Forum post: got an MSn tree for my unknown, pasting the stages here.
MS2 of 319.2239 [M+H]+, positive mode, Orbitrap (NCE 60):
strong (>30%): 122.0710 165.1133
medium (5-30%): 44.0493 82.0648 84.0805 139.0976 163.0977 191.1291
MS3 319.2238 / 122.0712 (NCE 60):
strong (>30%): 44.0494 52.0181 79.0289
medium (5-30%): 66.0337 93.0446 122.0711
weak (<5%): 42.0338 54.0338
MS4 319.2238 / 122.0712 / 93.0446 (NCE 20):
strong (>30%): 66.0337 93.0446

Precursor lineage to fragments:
C16H27N6O+, minus C10H19N3O gives C6H8N3+, minus CH3N gives C5H5N2+
So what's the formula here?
C16H26N6O
SMILES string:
CN(C)c1ccc(N2CCN(CC(=O)N3CCCC3)CC2)nn1
